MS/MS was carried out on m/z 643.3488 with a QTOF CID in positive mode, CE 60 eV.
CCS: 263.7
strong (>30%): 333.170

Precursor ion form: [2M+Na]+. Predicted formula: C18H22N4O. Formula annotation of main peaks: 333.170 C18H22N4NaO+.
